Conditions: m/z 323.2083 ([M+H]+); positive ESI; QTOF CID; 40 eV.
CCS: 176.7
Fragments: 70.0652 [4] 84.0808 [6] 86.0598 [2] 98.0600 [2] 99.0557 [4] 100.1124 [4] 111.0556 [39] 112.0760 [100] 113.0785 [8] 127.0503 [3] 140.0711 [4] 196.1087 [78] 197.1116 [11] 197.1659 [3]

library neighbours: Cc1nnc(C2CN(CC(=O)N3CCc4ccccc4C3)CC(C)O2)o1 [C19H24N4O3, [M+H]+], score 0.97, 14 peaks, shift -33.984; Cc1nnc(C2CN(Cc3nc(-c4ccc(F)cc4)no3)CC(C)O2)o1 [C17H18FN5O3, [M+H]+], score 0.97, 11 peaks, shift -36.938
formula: C16H26N4O3
diagnostic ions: 84.0808 = tetrahydropyridinium (piperidine type)
rdbe: 6
groups: amide, tertiary amine, piperidine, morpholine
name: 2-[(2R,6R)-2-methyl-6-(5-methyl-1,3,4-oxadiazol-2-yl)morpholin-4-yl]-1-(4-methylpiperidin-1-yl)ethan-1-one
smiles: Cc1nnc(C2CN(CC(=O)N3CCC(C)CC3)CC(C)O2)o1
